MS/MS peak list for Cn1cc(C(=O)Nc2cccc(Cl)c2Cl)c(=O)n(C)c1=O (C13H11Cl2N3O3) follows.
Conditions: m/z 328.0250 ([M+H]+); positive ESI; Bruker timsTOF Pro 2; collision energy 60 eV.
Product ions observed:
211.9680 / 26, 183.9724 / 35, 167.0459 / 100 [C7H7N2O3+], 156.9619 / 5, 147.9950 / 5, 144.9610 / 9 [C6H3Cl2+], 110.0249 / 11 [C5H4NO2+]
CCS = 169.4
